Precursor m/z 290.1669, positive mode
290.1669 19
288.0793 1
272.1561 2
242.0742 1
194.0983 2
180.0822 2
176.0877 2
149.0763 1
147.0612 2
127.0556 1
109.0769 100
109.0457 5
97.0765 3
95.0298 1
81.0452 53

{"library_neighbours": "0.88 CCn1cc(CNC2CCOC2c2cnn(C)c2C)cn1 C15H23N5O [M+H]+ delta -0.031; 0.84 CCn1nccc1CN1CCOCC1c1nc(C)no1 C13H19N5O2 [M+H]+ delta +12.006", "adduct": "[M+H]+", "candidate_formulas": "C8H22ClF2N7 (+1.0 ppm), C16H20FN3O (+2.0 ppm), C14H25FNO2P (-3.7 ppm), C11H23N5O2S (+8.2 ppm), C13H24FN3OS (-9.6 ppm); 13 CHNOPSFCl formulas within 10 ppm", "formula": "C16H20FN3O", "precursor_ion": "C16H21FN3O+", "smiles": "CCn1nccc1CN1CC(O)CC1c1ccc(F)cc1", "instrument": "Bruker timsTOF Pro 2", "collision_energy": "20/40/60 eV combined", "ccs": "164.5"}
